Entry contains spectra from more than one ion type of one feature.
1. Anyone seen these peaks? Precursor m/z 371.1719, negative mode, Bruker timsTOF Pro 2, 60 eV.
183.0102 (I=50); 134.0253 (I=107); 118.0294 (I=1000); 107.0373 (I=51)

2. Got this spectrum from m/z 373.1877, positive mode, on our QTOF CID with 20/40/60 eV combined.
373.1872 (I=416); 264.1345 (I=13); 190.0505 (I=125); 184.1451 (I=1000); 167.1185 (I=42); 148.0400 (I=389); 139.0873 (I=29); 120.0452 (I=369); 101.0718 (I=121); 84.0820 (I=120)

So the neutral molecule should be 372.1792 from 371.1719 as [M-H]-; 372.1804 from 373.1877 as [M+H]+.
FORMULA: C19H24N4O4
FRAGMENTS: from the [M+H]+ precursor, 190.0505 C10H8NO3+, 184.1451 C9H18N3O+, 148.0400 C8H6NO2+, 120.0452 C7H6NO+, 101.0718 C4H9N2O+
SMILES: O=C1Nc2ccccc2OC1CC(=O)N1CCC(N2CCCNC2=O)CC1
